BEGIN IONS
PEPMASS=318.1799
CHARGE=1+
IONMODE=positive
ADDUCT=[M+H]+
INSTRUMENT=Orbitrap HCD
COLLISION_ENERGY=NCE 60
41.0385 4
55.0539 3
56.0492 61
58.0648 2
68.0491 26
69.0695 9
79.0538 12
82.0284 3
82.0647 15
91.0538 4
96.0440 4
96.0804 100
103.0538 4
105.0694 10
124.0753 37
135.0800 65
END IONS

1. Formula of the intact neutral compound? C17H23N3O3
2. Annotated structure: COc1cc(C)cc(CNC(=O)NC2CC(=O)N(C3CC3)C2)c1
